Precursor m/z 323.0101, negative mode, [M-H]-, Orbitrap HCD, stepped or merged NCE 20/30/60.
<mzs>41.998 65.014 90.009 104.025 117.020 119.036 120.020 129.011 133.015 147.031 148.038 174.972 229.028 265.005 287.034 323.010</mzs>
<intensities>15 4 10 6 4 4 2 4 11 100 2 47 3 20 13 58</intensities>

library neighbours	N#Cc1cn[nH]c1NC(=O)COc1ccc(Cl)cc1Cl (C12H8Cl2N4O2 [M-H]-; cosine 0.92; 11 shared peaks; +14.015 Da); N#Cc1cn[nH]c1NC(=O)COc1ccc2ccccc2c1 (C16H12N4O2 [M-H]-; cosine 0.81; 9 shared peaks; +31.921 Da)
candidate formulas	C11H6ClFN6O3 (-0.1 ppm), C8H15ClFO8P (-1.0 ppm), C13H10Cl2N4O2 (-2.2 ppm), C10H13ClN2O6S (-2.8 ppm), C12HF5N6 (-2.8 ppm); 57 CHNOPSFCl formulas within 5 ppm
formula	C13H10Cl2N4O2
diagnostic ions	41.998 = cyanate
groups	amide, nitrile, benzene ring, pyrazole, aryl chloride
smiles	c1(OCC(=O)Nc2[nH]ncc2C#N)c(C)cc(Cl)cc1Cl
name	N-(4-cyano-1H-pyrazol-5-yl)-2-(2,4-dichloro-6-methylphenoxy)acetamide
